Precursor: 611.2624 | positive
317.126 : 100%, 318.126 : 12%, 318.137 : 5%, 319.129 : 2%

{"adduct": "[2M+Na]+", "formula": "C18H18N2O2", "fragments": "317.126 C18H18N2NaO2+", "rdbe": "11", "instrument": "Bruker timsTOF Pro 2", "collision_energy": "40 eV", "ccs": "243.9"}
